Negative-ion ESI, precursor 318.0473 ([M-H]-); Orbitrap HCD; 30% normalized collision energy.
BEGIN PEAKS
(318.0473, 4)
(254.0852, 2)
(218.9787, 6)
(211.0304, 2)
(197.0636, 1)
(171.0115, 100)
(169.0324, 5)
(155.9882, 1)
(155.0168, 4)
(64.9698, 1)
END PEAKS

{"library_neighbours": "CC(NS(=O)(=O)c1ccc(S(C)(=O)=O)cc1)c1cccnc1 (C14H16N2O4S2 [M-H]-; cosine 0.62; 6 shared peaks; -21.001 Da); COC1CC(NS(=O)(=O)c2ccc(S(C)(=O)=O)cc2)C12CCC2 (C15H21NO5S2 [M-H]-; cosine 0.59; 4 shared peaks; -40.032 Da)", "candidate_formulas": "C12H17NO5S2 (-0.7 ppm), C13H16ClFNO3P (+1.7 ppm), C7H9F4N5O5 (+1.9 ppm), C7H18ClN5O3S2 (+1.9 ppm), C18H7F2N3O (-3.6 ppm); 33 CHNOPSFCl formulas within 5 ppm", "formula": "C12H17NO5S2", "smiles": "CS(=O)(=O)c1ccc(S(=O)(=O)NC2(CO)CCC2)cc1"}
